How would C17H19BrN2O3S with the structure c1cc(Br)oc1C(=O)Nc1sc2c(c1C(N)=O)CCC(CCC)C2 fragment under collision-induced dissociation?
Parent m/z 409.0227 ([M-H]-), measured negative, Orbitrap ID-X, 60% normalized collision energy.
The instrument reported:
>30%: [78.918]
5-30%: [220.078 150.000 41.998]
